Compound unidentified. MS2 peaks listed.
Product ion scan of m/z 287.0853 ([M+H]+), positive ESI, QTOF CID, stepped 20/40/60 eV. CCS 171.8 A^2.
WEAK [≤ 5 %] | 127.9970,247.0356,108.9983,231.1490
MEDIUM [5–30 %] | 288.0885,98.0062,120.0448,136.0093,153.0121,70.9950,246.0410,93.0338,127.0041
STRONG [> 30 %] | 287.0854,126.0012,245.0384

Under [M+H]+, neutral M equals 287.0853 - 1.0073 = 286.0780 Da.
Searched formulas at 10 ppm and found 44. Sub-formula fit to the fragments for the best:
C15H14N2O2S +1.5 ppm, 81%
C12H15FN2O3S -2.5 ppm, 65%
C8H11FN8OS +6.9 ppm, 65%
Fragment-based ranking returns C15H14N2O2S; error = +1.5 ppm, RDBE = 10.
The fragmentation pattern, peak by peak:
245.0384 C12H9N2O2S+, loss of propene (C3H6)
153.0121 C6H5N2OS+, loss of C9H10O
136.0093 C6H4N2S+, loss of C9H11O2
93.0338 C6H5O+, loss of C9H10N2OS
Annotated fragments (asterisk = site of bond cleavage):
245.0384 *Oc1ccc(Oc2ncnc3ccsc23)cc1
153.0121 *Oc1ncnc2ccsc12
136.0093 *c1ncnc2ccsc12
Solution: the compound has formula C15H14N2O2S and SMILES CC(C)Oc1ccc(Oc2ncnc3ccsc23)cc1.
